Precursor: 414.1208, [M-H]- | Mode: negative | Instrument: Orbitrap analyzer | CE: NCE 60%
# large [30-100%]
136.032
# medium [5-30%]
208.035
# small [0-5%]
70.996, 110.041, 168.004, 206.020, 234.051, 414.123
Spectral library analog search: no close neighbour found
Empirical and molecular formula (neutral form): C20H19F2N5OS
Functional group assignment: amide; aniline nitrogen; benzene ring; pyridine; piperazine; thiazole; aryl fluoride
What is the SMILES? Cc1nc(Nc2ccc(F)cn2)sc1C(=O)N1CCN(c2ccc(F)cc2)CC1
Structure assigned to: 5-FLUORO-N-{5-[4-(4-FLUOROPHENYL)PIPERAZINE-1-CARBONYL]-4-METHYL-1,3-THIAZOL-2-YL}PYRIDIN-2-AMINE
